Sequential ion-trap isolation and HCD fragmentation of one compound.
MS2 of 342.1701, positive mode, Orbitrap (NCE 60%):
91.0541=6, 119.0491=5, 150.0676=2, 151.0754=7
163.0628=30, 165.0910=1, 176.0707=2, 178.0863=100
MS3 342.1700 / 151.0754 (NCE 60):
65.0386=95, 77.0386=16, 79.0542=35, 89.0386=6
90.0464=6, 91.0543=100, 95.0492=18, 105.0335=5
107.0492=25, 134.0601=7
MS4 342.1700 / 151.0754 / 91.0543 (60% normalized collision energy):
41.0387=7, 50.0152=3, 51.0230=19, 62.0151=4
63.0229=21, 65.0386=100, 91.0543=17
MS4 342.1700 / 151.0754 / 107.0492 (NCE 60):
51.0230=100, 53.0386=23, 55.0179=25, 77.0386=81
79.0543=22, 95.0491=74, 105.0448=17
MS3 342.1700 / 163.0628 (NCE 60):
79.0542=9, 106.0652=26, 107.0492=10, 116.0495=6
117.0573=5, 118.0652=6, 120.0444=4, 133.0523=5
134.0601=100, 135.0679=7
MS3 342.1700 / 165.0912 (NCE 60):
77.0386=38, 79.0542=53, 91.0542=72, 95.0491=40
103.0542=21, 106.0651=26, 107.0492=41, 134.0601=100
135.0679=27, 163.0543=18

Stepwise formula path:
C20H24NO4+, minus C11H13NO2 gives C9H11O2+, minus C2H4O2 gives C7H7+
C20H24NO4+, minus C11H13NO2 gives C9H11O2+, minus C2H4O gives C7H7O+
C20H24NO4+, minus C11H15O2 gives C9H9NO2+
C20H24NO4+, minus C10H11NO2 gives C10H13O2+
1. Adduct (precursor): [M+H]+
2. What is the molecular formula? C20H23NO4
3. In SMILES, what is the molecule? COc1cc2c(cc1O)CCN1Cc3c(ccc(OC)c3OC)CC21
4. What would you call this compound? (+)-Corypalmine
5. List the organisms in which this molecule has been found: Annona leptopetala, Guatteria friesiana and others
